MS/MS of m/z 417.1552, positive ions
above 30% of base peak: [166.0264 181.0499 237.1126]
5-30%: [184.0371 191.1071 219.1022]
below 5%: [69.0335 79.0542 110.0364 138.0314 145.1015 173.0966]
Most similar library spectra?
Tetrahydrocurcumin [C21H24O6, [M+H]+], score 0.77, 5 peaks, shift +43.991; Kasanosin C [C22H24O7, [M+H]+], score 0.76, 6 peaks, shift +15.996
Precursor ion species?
[M+H]+
Deduce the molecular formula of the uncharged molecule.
C22H24O8
Formula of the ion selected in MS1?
C22H25O8+
Fragment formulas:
237.1126 C13H17O4+; 181.0499 C9H9O4+; 166.0264 C8H6O4+
Which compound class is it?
Organoheterocyclic compounds / Azaphilones
Canonical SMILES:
CC=CC1=CC2=C(CO1)C(=O)C(C)(O)C(OC(=O)c1c(O)cc(OC)c(O)c1C)C2
Which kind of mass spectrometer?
Orbitrap ID-X
Which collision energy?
NCE 15/20/60 merged
